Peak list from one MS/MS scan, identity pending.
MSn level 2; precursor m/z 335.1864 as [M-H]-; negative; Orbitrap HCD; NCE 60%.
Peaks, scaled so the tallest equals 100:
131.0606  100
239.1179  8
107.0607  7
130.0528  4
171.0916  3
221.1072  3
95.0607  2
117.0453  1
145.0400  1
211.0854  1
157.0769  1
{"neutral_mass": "336.1950", "precursor_ion": "C20H23N4O-", "fragments": "239.1179 C15H15N2O-, 171.0916 C11H11N2-, 131.0606 C8H7N2-, 130.0528 C8H6N2-, 107.0607 C6H7N2-", "formula": "C20H24N4O", "rdbe": "11", "groups": "ketone; aniline nitrogen; benzene ring; pyrazole", "smiles": "Cc1c(C2Nc3ccccc3NC3=C2C(=O)CC(C)(C)C3)cnn1C"}
